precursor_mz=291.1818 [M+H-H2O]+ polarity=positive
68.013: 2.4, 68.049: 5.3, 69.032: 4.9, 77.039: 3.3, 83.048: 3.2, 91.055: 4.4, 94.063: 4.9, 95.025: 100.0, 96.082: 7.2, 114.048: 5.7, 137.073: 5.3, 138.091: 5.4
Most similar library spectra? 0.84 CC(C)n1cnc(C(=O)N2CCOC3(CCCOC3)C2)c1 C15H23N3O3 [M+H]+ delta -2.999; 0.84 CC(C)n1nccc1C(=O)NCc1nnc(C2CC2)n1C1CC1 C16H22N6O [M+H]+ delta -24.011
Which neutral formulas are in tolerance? C15H24N4O3 (+0.8 ppm), C12H25FN4O4 (-2.9 ppm), C14H28O7 (+5.1 ppm), C15H27ClF2N2 (+6.5 ppm), C15H29FO3S (+9.6 ppm); 15 CHNOPSFCl formulas within 10 ppm
Proposed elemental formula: C15H24N4O3
Determine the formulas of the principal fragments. 138.091 C8H12NO+; 96.082 C6H10N+; 95.025 C4H3N2O+
Lost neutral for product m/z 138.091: C7H11N3O
Report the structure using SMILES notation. CNC(=O)CC1(O)CCCN(C(=O)c2cn(C(C)C)cn2)C1
Instrument: Bruker timsTOF Pro 2
Which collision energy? 60 eV
Collision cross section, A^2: 167.8
